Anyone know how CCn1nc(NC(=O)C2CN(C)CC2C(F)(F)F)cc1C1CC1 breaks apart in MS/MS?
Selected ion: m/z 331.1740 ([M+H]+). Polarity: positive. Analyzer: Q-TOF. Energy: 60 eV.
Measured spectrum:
Tall [over 30%]: [152.0694 [C6H9F3N+]	150.0593	137.0220 [C5H4F3O+]	124.0880	112.0568	109.0271 [C4H4F3+]]
Medium [5 to 30%]: [228.0748 [C10H9F3N3+]	136.0882	130.0474	122.0357	89.0209 [C4H3F2+]	82.0665 [C5H8N+]]
Collision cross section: 176.9
